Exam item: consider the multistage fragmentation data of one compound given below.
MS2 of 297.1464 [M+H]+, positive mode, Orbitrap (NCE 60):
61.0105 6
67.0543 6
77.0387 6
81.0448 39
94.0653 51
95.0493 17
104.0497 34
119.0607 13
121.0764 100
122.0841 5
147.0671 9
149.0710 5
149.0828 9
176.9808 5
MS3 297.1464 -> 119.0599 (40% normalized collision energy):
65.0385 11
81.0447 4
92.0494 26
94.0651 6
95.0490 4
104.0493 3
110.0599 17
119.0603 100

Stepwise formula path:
C15H17N6O+ -(C8H10N4O)-> C7H7N2+
1. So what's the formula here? C15H16N6O
2. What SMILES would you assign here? Cc1[nH]nc2ncc(NC(=O)C3CCn4cncc4C3)cc12
3. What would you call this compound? N-{3-methyl-1H-pyrazolo[3,4-b]pyridin-5-yl}-5H,6H,7H,8H-imidazo[1,5-a]pyridine-7-carboxamide
